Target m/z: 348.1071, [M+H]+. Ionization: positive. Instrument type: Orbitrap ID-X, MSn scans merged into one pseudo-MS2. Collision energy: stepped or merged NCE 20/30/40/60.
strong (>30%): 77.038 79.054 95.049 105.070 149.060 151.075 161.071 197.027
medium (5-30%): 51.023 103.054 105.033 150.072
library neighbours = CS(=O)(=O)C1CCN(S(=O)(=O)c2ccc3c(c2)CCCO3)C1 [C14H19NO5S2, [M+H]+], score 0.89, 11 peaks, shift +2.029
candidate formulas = C11H18N5O6P (+1.0 ppm), C10H20ClF2N5O2S (+1.1 ppm), C15H19F2NO4S (-1.3 ppm), C10H17N7O5S (-3.9 ppm), C19H11F2N5 (+4.5 ppm); 43 CHNOPSFCl formulas within 5 ppm
formula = C15H19F2NO4S
fragments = 197.027 C9H9O3S+; 105.070 C8H9+; 105.033 C7H5O+; 103.054 C8H7+; 95.049 C6H7O+; 79.054 C6H7+; 77.038 C6H5+; 51.023 C4H3+
diagnostic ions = 77.038 = phenyl
rdbe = 6
groups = sulfonamide, benzene ring, morpholine
smiles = N1(S(=O)(=O)c2ccc3c(c2)CCCO3)CCOCC1CC(F)F
